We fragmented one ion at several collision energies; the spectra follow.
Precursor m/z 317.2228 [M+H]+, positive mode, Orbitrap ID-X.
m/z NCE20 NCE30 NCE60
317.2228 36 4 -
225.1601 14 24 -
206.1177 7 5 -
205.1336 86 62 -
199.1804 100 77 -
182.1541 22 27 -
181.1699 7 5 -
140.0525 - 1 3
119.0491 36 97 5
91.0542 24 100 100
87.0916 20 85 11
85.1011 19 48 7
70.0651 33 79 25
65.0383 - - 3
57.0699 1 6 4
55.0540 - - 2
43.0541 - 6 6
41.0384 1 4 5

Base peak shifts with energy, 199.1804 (C11H23N2O+) first, then 91.0542 (C7H7+) at the top of the ramp.
Question: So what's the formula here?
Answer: C19H28N2O2
Question: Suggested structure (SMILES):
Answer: CC(C)CC(C)C(=O)NC1CCN(C(=O)C2C=CC=CC=C2)C1
Question: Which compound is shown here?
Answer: N-[(3S)-1-(cyclohepta-2,4,6-triene-1-carbonyl)pyrrolidin-3-yl]-2,4-dimethylpentanamide
